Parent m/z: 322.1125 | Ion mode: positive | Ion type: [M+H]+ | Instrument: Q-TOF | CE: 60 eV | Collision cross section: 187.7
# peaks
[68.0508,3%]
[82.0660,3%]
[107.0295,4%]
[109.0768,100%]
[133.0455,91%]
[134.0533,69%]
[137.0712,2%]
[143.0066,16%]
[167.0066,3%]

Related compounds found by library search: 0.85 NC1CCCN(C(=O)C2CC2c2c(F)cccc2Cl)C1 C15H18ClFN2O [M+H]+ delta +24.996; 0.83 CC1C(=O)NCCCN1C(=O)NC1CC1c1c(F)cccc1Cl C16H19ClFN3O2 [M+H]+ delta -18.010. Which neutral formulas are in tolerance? C13H18ClF2N3O2 (-1.1 ppm), C16H17ClFN3O (+2.5 ppm), C13H23NO4S2 (-5.1 ppm), C9H14ClF2N9 (+7.3 ppm), C17H12FN5O (+8.2 ppm); 51 CHNOPSFCl formulas within 10 ppm. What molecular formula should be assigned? C16H17ClFN3O. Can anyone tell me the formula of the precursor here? C16H18ClFN3O+. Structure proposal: Cc1n[nH]c(C)c1CC(=O)NC1CC1c1ccc(Cl)c(F)c1.
